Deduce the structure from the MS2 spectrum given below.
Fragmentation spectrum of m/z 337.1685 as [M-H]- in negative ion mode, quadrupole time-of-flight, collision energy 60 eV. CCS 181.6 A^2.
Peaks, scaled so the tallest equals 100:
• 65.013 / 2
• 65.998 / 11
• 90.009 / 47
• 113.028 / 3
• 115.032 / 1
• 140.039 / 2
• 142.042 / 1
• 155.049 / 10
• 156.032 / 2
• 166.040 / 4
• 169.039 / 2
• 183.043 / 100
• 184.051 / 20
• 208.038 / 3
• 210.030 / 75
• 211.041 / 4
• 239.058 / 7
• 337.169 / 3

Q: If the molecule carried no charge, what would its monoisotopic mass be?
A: 338.1743
Q: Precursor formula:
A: C19H21N4O2-
Q: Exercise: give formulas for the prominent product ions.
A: 239.058 C12H7N4O2-; 184.051 C10H6N3O-; 166.040 C10H4N3-
Q: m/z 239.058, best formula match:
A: C12H7N4O2-
Q: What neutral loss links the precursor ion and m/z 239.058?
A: C7H14
Q: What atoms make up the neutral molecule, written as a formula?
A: C19H22N4O2
Q: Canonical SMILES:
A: CCC1CCCN(C(=O)c2c[nH]n3c2nc(=O)c2ccccc23)CC1
